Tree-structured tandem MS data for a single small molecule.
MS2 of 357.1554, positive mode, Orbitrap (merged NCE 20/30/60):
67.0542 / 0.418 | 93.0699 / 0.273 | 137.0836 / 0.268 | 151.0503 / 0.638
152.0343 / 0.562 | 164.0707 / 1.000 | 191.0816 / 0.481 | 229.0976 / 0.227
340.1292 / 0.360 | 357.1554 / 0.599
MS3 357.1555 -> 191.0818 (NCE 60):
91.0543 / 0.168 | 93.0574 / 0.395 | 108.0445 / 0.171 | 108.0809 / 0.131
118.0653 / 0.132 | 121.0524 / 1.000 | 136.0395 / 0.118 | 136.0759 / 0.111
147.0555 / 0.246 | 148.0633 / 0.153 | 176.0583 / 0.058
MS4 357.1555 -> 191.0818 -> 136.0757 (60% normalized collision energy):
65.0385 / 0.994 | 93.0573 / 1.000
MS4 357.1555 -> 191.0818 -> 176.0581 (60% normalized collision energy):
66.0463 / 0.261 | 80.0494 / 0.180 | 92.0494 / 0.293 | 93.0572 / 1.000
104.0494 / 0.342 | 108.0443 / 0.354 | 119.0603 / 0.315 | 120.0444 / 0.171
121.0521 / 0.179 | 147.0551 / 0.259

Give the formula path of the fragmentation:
C18H21N4O4+ -(C8H10N2O2)-> C10H11N2O2+ -(C2HNO)-> C8H10NO+
C18H21N4O4+ -(C8H10N2O2)-> C10H11N2O2+ -(CH3)-> C9H8N2O2+
What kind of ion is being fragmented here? [M+H]+. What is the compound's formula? C18H20N4O4. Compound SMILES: CC(C)c1cc(C(=O)N2CC3CC2C3c2ocnc2C(N)=O)cc(=O)[nH]1.
